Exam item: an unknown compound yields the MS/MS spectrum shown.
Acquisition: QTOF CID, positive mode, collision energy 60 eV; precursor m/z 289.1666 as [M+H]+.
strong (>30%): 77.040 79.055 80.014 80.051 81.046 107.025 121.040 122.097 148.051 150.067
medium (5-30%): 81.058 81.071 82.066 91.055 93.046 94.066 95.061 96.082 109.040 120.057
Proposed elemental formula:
C15H20N4O2
Annotated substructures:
amide, secondary amine, pyridine, piperidine
Name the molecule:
N-{3-methyl-[1,2]oxazolo[5,4-b]pyridin-5-yl}-3-(piperidin-4-yl)propanamide
Canonical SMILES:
Cc1noc2ncc(NC(=O)CCC3CCNCC3)cc12
